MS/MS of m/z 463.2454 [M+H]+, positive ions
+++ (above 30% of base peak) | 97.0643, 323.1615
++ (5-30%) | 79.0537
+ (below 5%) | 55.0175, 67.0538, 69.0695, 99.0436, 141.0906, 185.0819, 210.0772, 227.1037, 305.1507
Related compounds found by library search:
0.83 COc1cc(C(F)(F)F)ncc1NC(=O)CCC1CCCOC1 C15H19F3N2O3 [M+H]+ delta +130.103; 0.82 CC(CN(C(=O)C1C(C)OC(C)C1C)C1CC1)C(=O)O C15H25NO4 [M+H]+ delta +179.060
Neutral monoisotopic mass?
462.2379
Candidate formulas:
C25H30N6O3 (+0.4 ppm), C22H36F6OS (-2.1 ppm), C16H39ClN6O5S (-2.1 ppm); 81 CHNOPSFCl formulas within 5 ppm
Neutral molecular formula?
C25H30N6O3
Identify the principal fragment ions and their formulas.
323.1615 C17H19N6O+; 305.1507 C17H17N6+; 141.0906 C8H13O2+; 97.0643 C6H9O+; 79.0537 C6H7+
Translate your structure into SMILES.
Nc1ccc(-c2nc(N3CC4CCC(C3)O4)c3cnn(C4CCC5(CC4)OCCO5)c3n2)cc1
Which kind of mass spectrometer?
Orbitrap ID-X
Energy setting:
60% (normalized)
